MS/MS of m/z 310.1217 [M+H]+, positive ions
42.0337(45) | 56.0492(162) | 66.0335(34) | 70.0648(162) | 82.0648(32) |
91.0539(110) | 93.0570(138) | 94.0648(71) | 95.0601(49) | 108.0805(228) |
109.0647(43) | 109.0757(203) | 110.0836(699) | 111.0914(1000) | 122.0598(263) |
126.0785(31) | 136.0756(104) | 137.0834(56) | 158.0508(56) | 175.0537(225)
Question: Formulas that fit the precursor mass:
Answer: C13H21ClFNO4 (+0.4 ppm), C14H19N3O3S (-0.9 ppm), C14H16F5NO (-2.5 ppm), C22H15NO (-3.0 ppm); 19 CHNOPSFCl formulas within 5 ppm
Question: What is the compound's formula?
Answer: C14H19N3O3S
Question: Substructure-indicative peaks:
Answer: 91.0539 = benzyl/tropylium
Question: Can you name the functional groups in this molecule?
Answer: phenol, aniline nitrogen, sulfonamide, benzene ring, pyrazole
Question: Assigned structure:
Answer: CCc1ccc(O)c(NS(=O)(=O)c2c(C)nn(C)c2C)c1
Question: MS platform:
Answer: Orbitrap ID-X
Question: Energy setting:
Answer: 60% (normalized)
